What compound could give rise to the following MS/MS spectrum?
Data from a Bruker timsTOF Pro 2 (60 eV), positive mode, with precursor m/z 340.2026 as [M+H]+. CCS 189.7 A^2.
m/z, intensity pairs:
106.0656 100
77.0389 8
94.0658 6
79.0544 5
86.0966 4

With [M+H]+ as the ion type, we get M = 340.2026 - 1.0073 = 339.1953.
Accurate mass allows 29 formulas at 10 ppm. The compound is C20H25N3O2 (+1.9 ppm, 10 rings plus double bonds).
Fragment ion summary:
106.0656 C7H8N+, loss of C13H18N2O2
94.0658 C6H8N+, loss of C14H18N2O2
86.0966 C5H12N+, loss of C15H14N2O2
79.0544 C6H7+, loss of C14H19N3O2
77.0389 C6H5+, loss of C14H21N3O2; phenyl
The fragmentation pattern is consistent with CC(C)CN(CC(=O)Nc1ccccc1)CC(=O)Nc1ccccc1, formula C20H25N3O2.
